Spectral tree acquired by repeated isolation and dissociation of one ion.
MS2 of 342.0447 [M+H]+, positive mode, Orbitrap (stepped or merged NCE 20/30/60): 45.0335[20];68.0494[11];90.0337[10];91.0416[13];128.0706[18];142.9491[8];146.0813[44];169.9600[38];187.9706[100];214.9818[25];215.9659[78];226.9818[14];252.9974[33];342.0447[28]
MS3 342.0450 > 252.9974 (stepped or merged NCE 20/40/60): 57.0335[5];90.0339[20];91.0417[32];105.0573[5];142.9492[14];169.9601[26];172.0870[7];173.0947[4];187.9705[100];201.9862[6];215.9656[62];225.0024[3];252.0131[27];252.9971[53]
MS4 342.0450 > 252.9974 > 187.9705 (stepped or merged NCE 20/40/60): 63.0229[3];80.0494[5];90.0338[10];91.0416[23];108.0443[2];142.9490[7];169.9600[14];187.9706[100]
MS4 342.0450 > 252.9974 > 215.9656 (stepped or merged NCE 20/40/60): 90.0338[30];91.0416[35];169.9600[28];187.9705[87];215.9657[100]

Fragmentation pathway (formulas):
C13H17BrN3O3+ -(C3H7NO2)-> C10H10BrN2O+
What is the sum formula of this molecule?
C13H16BrN3O3
Top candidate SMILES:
C(=O)(c1nc(C)ccc1Br)N1CC(NC(=O)COC)C1
